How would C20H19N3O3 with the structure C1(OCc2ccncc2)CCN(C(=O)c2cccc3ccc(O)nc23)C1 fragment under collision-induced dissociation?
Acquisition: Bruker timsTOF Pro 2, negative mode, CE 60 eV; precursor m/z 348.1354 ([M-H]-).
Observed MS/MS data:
m/z 78.0349 , 100 = C5H4N-; 116.0499 , 12 = C8H6N-; 143.0359 , 5 = C9H5NO-; 144.0477 , 34
CCS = 182.2
